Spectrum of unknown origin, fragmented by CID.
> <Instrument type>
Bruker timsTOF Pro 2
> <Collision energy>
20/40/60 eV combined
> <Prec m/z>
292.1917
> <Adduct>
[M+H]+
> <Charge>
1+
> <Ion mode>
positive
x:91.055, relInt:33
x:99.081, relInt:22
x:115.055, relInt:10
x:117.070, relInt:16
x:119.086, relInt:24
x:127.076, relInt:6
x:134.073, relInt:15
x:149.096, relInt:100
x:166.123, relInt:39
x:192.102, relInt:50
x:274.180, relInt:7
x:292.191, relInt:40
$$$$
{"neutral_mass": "291.1834", "precursor_ion": "C17H26NO3+", "fragments": "192.102 C11H14NO2+, 166.123 C10H16NO+, 149.096 C10H13O+", "formula": "C17H25NO3", "rdbe": "6", "smiles": "COc1cc(CCNC(=O)C2CCCOC2C)ccc1C"}
